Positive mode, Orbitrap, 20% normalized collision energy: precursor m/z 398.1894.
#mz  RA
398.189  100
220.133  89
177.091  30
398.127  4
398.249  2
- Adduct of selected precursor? [M+H]+
- Which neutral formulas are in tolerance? C22H27N3O2S (-0.7 ppm), C14H29ClFN7OS (-1.4 ppm), C17H30F3N3S2 (-3.0 ppm); 44 CHNOPSFCl formulas within 5 ppm
- Empirical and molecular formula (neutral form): C22H27N3O2S
- Composition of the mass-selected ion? C22H28N3O2S+
- Determine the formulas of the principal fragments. 220.133 C13H18NO2+; 177.091 C11H13O2+
- SMILES: CCCCOc1ccc(C(=O)NCCn2nc(C)c(-c3ccsc3)c2C)cc1
